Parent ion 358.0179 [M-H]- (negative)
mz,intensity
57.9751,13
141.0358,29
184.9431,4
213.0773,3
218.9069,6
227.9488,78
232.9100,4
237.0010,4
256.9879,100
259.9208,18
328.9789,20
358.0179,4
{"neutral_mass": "359.0262", "formula": "C14H15Cl2N3O2S", "rdbe": "8", "groups": "amide, benzene ring, aryl chloride", "smiles": "CCOc1c(Cl)cc(C(=O)Nc2nnc(C(C)C)s2)cc1Cl", "instrument": "Orbitrap ID-X", "collision_energy": "45% (normalized)"}
